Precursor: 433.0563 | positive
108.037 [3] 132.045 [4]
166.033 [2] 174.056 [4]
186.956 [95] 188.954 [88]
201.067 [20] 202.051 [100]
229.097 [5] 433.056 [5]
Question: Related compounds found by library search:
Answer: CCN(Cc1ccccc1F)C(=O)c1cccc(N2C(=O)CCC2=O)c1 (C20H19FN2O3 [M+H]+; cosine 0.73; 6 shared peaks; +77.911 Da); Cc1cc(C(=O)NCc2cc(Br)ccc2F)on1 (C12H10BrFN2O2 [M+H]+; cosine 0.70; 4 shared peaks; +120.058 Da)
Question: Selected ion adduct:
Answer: [M+H]+
Question: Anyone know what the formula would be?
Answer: C20H18BrFN2O3
Question: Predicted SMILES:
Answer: CCN(Cc1cc(Br)ccc1F)C(=O)c1ccc(N2C(=O)CCC2=O)cc1
Question: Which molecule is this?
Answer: N-[(5-bromo-2-fluorophenyl)methyl]-4-(2,5-dioxopyrrolidin-1-yl)-N-ethylbenzamide
Question: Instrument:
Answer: Bruker timsTOF Pro 2
Question: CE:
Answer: 40 eV
Question: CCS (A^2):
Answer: 199.2
